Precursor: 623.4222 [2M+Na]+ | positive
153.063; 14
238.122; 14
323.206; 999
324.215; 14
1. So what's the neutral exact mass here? 300.2161
2. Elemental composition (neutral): C14H28N4O3
3. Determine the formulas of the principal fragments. 323.206 C14H28N4NaO3+
4. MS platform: Bruker timsTOF Pro 2
5. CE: 60 eV
6. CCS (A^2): 241.4
